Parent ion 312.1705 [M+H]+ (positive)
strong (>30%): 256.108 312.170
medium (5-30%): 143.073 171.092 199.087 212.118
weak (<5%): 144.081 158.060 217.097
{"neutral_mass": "311.1634", "candidate_formulas": "C18H21N3O2 (-0.5 ppm), C9H23FN7O2P (-0.8 ppm), C13H21F4N3O (+3.7 ppm), C11H18FN9O (+4.5 ppm); 13 CHNOPSFCl formulas within 5 ppm", "formula": "C18H21N3O2", "fragments": "256.108 C14H14N3O2+, 212.118 C13H14N3+", "smiles": "Cn1c(=O)c2c(-c3ccccc3)n(C(C)(C)C)cc2n(C)c1=O", "name": "6-tert-butyl-1,3-dimethyl-5-phenyl-1H-pyrrolo[3,4-d]pyrimidine-2,4(3H,6H)-dione", "instrument": "Orbitrap ID-X", "collision_energy": "NCE 20/30/60 merged"}
